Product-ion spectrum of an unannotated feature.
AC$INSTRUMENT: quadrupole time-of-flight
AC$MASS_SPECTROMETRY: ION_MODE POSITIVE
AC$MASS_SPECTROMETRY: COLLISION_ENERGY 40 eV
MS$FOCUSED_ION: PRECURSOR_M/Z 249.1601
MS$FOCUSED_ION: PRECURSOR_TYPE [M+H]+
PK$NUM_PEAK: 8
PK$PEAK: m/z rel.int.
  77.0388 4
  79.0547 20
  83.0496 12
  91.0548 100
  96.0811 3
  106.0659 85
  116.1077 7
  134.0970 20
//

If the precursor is [M+H]+, then M = 249.1601 - 1.0073 = 248.1528 Da.
Tolerance 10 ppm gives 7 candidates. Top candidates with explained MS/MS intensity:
C7H20N8S -1.4 ppm, 17%
C14H20N2O2 +1.4 ppm, 100%
C7H17FN8O +7.6 ppm, 25%
Fragments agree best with C14H20N2O2, which has 6 rings plus double bonds and a +1.4 ppm error.
Taking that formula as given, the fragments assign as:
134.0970 C9H12N+, loss of C5H9NO2
116.1077 C6H14NO+, loss of C8H7NO
106.0659 C7H8N+, loss of C7H13NO2
91.0548 C7H7+, loss of C7H14N2O2; benzyl/tropylium
83.0496 C5H7O+, loss of C9H14N2O
79.0547 C6H7+, loss of C8H14N2O2
77.0388 C6H5+, loss of C8H16N2O2; phenyl
Give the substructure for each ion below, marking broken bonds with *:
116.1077 *N(C)CC1CCOC1
106.0659 *C(N)c1ccccc1
91.0548 *C(*)c1ccccc1
83.0496 *CC1CCOC1
Correct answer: CN(CC1CCOC1)C(=O)C(N)c1ccccc1 with formula C14H20N2O2
